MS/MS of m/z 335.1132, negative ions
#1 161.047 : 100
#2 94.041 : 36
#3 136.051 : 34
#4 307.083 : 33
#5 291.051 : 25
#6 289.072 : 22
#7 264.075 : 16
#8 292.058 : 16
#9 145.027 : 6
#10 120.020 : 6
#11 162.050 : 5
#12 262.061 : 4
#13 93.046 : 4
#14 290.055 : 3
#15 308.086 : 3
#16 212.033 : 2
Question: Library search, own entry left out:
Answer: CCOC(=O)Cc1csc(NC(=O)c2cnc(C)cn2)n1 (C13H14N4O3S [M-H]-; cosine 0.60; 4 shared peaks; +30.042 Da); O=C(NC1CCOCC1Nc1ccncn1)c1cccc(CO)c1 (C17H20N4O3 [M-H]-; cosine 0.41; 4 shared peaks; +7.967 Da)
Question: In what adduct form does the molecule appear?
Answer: [M-H]-
Question: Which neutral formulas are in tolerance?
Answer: C16H15F3N4O (+2.0 ppm), C12H22FN4O2PS (+5.8 ppm), C11H24ClF2N2O3P (+7.0 ppm), C18H18F2O4 (+9.4 ppm); 67 CHNOPSFCl formulas within 10 ppm
Question: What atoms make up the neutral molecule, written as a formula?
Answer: C16H15F3N4O
Question: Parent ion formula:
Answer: C16H14F3N4O-
Question: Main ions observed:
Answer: 307.083 C14H10F3N4O-, 292.058 C13H7F3N4O-, 291.051 C13H6F3N4O-, 289.072 C14H8F3N4-, 264.075 C13H9F3N3-, 161.047 C7H5N4O-, 145.027 C7H4F3-, 94.041 C4H4N3-
Question: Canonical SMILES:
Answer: Nc1ncncc1C(=O)NC1(c2cccc(C(F)(F)F)c2)CCC1
Question: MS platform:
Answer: Bruker timsTOF Pro 2
Question: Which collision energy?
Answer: 40 eV
Question: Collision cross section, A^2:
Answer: 176.1
